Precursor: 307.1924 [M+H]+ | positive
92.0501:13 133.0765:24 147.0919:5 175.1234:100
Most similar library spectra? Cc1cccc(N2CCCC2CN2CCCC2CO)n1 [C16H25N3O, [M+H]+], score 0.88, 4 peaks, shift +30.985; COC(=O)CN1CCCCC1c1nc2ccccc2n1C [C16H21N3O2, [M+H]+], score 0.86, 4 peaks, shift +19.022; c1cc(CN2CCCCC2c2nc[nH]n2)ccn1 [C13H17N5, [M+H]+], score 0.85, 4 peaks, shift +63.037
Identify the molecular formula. C19H22N4
Functional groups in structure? tertiary amine; benzene ring; pyridine; piperidine; imidazole
Tentative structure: Cn1c(C2CCCCN2Cc2ccncc2)nc2ccccc21
Which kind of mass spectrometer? Bruker timsTOF Pro 2
Which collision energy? 40 eV
